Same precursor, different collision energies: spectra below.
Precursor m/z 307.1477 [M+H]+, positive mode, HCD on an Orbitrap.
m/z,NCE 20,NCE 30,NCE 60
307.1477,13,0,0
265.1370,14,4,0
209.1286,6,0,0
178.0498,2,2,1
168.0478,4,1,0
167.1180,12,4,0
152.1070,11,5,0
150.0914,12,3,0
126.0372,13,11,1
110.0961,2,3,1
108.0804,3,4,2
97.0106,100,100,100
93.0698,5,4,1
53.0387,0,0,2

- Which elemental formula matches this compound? C16H22N2O2S
- Assigned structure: CC(=O)N1CCC2(CC1)CC2N(Cc1ccsc1)C(C)=O
